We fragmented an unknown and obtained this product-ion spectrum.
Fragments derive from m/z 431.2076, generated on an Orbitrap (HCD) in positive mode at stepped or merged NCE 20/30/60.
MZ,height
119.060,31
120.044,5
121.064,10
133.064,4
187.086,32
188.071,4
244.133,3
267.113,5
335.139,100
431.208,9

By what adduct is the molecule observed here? [M+H]+. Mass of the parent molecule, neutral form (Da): 430.2005. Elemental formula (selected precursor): C25H27N4O3+. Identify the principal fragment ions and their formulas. 335.139 C20H19N2O3+; 187.086 C11H11N2O+; 133.064 C9H9O+; 121.064 C8H9O+; 120.044 C7H6NO+. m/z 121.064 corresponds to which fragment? C8H9O+. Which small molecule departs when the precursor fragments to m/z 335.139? C5H8N2. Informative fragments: 121.064 = methoxybenzyl. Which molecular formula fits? C25H26N4O3. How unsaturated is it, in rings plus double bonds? 15. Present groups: amide; methoxy; benzene ring; pyrazole. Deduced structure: COc1ccc(CC(=O)Nc2ccc(-c3nc(Cn4nc(C)cc4C)c(C)o3)cc2)cc1.
